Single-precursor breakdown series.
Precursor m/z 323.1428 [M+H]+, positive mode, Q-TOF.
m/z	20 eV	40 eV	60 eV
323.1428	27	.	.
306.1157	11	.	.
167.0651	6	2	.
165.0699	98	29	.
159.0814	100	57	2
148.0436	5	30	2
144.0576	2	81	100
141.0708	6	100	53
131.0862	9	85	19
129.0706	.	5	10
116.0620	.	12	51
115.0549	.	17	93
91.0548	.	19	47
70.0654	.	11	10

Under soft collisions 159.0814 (C11H11O+) leads; under hard collisions 144.0576 (C10H8O+) leads.
Formula: C16H22N2O3S
Name: {1-[2-(2-methylphenyl)cyclopropanecarbonyl]pyrrolidin-2-yl}methanesulfonamide
Smiles: Cc1ccccc1C1CC1C(=O)N1CCCC1CS(N)(=O)=O
